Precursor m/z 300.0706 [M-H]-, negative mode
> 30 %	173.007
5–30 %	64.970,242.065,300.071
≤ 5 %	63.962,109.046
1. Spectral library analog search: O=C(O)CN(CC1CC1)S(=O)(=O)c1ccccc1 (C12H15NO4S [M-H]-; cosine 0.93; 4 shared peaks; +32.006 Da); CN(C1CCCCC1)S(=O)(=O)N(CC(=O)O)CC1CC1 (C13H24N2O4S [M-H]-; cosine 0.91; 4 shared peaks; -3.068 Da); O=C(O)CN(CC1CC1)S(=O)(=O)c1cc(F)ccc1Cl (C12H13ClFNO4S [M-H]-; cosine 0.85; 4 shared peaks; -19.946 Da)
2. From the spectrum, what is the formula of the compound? C13H16FNO4S
3. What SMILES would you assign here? c1cc(F)cc(S(=O)(=O)N(CC(=O)O)CC2CC2)c1C
4. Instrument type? Orbitrap ID-X
5. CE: NCE 20
